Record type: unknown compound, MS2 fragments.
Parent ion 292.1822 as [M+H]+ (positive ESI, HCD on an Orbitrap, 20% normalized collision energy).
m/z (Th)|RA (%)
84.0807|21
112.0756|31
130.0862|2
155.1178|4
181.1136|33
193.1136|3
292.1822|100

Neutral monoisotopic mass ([M+H]+): 292.1822 - 1.0073 = 291.1749 Da
Neutral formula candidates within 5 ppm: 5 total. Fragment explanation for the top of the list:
C16H22FN3O +0.8 ppm, 98%
C13H23F2N3O2 -3.1 ppm, 61%
C19H21N3 +4.7 ppm, 22%
C14H27FNO2P -4.9 ppm, 57%
Most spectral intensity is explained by C16H22FN3O; it sits at +0.8 ppm with RDBE 7.
Assigned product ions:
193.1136 C11H14FN2+, loss of C5H9NO
181.1136 C10H14FN2+, loss of C6H9NO
155.1178 C8H15N2O+, loss of C8H8FN
112.0756 C6H10NO+, loss of C10H13FN2
84.0807 C5H10N+, loss of C11H13FN2O
For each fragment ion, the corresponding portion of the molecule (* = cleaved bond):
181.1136 *N1CCN(c2ccccc2F)CC1
112.0756 *C(=O)C1(C)CCNC1
84.0807 *C1(C)CCNC1
The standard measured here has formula C16H22FN3O and structure CC1(C(=O)N2CCN(c3ccccc3F)CC2)CCNC1.
